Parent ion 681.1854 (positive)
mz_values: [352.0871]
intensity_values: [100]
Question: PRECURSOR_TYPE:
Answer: [2M+Na]+
Question: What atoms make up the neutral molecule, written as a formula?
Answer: C17H13F2N3O2
Question: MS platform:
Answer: Bruker timsTOF Pro 2
Question: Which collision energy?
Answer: 40 eV
Question: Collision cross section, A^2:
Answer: 270.3
